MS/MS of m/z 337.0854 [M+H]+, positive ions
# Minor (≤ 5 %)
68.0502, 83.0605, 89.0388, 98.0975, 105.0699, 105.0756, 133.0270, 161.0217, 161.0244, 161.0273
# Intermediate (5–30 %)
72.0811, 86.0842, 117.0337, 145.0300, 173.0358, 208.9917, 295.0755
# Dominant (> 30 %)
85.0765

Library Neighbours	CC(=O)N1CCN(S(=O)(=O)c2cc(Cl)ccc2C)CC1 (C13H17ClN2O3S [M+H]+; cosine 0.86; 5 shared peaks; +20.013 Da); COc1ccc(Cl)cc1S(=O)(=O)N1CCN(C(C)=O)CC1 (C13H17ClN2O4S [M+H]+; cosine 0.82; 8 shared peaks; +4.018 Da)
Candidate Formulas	C15H16N2O5S (+0.4 ppm), C7H16Cl2F2N8O (-3.3 ppm), C18H15F3OS (-4.3 ppm), C17H17ClO5 (+5.0 ppm), C17H14F2O5 (-8.4 ppm); 103 CHNOPSFCl formulas within 10 ppm
Formula	C15H16N2O5S
Fragments	295.0755 C13H15N2O4S+, 86.0842 C4H10N2+, 85.0765 C4H9N2+
Neutral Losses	C2H2O (ketene) to 295.0755
Smiles	CC(=O)N1CCN(S(=O)(=O)c2ccc3oc(=O)ccc3c2)CC1
Instrument	Bruker timsTOF Pro 2
Collision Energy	40 eV
Ccs	180.1
